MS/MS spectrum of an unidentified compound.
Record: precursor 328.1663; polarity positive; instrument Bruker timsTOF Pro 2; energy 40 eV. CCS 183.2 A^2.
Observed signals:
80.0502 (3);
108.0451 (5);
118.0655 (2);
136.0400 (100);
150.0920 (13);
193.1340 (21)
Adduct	[M+H]+
Neutral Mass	327.1583
Fragments	193.1340 C11H17N2O+, 150.0920 C9H12NO+, 136.0400 C7H6NO2+
Formula	C18H21N3O3
Smiles	O(C)c1ccccc1N1CCN(C(=O)c2c[nH]c(=O)cc2C)CC1
